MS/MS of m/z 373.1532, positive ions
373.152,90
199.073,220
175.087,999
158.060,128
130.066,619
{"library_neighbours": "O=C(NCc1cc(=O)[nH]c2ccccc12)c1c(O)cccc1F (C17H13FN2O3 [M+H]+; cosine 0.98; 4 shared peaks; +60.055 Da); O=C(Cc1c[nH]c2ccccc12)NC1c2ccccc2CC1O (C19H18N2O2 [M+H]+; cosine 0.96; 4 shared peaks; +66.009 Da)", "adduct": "[M+H]+", "candidate_formulas": "C18H21ClN6O (-1.6 ppm), C21H19F3N2O (+2.6 ppm), C14H16F4N8 (+6.8 ppm); 93 CHNOPSFCl formulas within 10 ppm", "formula": "C21H19F3N2O", "fragments": "199.073 C11H10F3+; 175.087 C10H11N2O+; 158.060 C10H8NO+; 130.066 C9H8N+", "groups": "amide; benzene ring; indole; trifluoromethyl", "smiles": "O=C(Cc1c[nH]c2ccccc12)NC1(c2cccc(C(F)(F)F)c2)CCC1", "name": "2-(1H-indol-3-yl)-N-{1-[3-(trifluoromethyl)phenyl]cyclobutyl}acetamide", "instrument": "Bruker timsTOF Pro 2", "collision_energy": "20 eV", "ccs": "184.1"}
